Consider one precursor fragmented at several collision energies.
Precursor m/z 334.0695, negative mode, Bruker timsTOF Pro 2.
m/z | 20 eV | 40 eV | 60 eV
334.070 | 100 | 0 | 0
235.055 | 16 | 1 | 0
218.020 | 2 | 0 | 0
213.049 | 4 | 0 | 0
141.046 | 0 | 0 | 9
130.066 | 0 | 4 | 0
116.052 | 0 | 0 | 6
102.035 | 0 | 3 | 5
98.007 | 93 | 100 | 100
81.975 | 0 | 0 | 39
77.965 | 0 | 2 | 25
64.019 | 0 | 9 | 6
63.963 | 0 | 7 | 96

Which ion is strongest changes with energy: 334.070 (C15H16N3O2S2-) at the low end, 98.007 (C4H4NS-) at the high end.
ADDUCT	[M-H]-
FORMULA	C15H17N3O2S2
SMILES	Cc1cnc(C(C)(C)NS(=O)(=O)Cc2cccc(C#N)c2)s1
